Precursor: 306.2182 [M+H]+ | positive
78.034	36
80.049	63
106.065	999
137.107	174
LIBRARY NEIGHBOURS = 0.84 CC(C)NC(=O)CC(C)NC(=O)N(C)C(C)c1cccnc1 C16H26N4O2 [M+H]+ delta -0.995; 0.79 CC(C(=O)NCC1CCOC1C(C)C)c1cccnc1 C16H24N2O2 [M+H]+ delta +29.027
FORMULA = C17H27N3O2
SMILES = C1(C)(C)C(NC(=O)N(C)C(C)c2ccccn2)CC1OCC
INSTRUMENT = Bruker timsTOF Pro 2
COLLISION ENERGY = 40 eV
CCS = 180.0
